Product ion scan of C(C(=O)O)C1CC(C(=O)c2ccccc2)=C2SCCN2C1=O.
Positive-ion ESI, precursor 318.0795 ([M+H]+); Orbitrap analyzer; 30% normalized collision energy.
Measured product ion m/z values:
质荷比|相对强度
105.034|1.00
196.043|0.36
218.064|0.10
272.074|0.03
300.069|0.25
318.080|0.03
